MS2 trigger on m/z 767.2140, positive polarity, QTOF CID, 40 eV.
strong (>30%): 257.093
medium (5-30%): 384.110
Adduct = [2M+H]+
Formula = C20H18ClN3O3
